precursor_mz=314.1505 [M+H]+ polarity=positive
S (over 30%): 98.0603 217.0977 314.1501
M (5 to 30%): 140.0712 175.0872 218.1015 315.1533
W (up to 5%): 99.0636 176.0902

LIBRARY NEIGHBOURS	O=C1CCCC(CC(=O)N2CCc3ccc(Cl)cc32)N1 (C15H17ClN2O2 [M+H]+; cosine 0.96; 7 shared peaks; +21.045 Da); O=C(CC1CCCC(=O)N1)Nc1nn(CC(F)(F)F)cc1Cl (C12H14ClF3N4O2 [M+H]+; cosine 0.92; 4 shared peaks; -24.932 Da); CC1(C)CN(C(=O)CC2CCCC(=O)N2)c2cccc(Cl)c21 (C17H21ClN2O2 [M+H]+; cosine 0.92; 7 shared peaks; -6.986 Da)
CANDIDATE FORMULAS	C14H20FN3O4 (-1.8 ppm), C17H19N3O3 (+1.9 ppm), C13H23F3NO2P (+4.4 ppm), C12H20ClN7O (+4.6 ppm); 35 CHNOPSFCl formulas within 10 ppm
FORMULA	C17H19N3O3
SMILES	N#Cc1ccc(OC2CN(C(=O)CC3CCCC(=O)N3)C2)cc1
NAME	4-({1-[2-(6-oxopiperidin-2-yl)acetyl]azetidin-3-yl}oxy)benzonitrile
INSTRUMENT	Bruker timsTOF Pro 2
COLLISION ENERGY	20 eV
CCS	187.2
